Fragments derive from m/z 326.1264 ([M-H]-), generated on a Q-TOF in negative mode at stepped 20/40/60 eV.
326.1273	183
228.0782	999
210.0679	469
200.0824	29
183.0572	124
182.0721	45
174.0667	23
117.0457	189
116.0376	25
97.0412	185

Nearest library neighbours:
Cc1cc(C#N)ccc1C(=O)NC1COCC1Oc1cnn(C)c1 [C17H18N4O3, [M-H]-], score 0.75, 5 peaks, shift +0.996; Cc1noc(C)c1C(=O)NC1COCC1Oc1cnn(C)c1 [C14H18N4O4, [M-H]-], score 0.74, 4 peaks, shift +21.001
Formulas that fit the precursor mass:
C16H17N5O3 (+1.6 ppm), C14H19F2N5S (+2.3 ppm), C13H21ClF3N3O (+3.5 ppm), C10H22ClN5O5 (+8.3 ppm), C16H22FNO3S (+9.9 ppm); 41 CHNOPSFCl formulas within 10 ppm
Which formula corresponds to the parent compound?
C16H17N5O3
What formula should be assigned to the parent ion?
C16H16N5O3-
What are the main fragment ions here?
228.0782 C12H10N3O2-, 210.0679 C12H8N3O-, 183.0572 C11H7N2O-, 182.0721 C11H8N3-, 117.0457 C7H5N2-, 97.0412 C4H5N2O-
Structure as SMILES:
c1(C(=O)N2CC(O)C(Oc3cnn(C)c3)C2)cccc2cn[nH]c12
